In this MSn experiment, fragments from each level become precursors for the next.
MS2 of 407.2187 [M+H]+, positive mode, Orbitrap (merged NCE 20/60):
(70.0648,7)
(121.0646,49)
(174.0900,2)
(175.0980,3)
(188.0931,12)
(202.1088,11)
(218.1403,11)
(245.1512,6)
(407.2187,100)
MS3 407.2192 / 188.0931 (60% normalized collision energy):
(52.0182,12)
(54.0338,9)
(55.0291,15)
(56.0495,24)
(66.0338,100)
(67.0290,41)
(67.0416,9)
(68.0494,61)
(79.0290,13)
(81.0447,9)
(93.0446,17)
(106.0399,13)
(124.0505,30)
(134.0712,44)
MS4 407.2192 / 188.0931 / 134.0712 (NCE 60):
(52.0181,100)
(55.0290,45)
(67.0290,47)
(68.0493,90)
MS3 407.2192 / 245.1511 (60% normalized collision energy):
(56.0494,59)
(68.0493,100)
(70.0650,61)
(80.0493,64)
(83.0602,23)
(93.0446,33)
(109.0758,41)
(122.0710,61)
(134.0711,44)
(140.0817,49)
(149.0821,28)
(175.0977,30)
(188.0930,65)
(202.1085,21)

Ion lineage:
C22H27N6O2+, minus C13H17NO2 gives C9H10N5+, minus C2H2N2 gives C7H8N3+
C22H27N6O2+, minus C10H10O2 gives C12H17N6+
1. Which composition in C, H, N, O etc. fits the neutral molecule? C22H26N6O2
2. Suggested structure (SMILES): COc1ccc(CCC(=O)N2CCN(c3cnn4c(C5CC5)nnc4c3)CC2)cc1
3. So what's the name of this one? 1-(4-{3-CYCLOPROPYL-[1,2,4]TRIAZOLO[4,3-B]PYRIDAZIN-7-YL}PIPERAZIN-1-YL)-3-(4-METHOXYPHENYL)PROPAN-1-ONE
